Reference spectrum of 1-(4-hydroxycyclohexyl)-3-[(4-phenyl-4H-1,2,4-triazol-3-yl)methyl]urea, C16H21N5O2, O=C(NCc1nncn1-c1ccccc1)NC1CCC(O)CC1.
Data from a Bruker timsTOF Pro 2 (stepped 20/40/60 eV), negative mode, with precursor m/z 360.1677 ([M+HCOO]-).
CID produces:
30-100% | 173.084
5-30% | 92.051 / 314.161
0-5% | 81.034 / 117.045 / 360.168
Collision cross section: 183.7
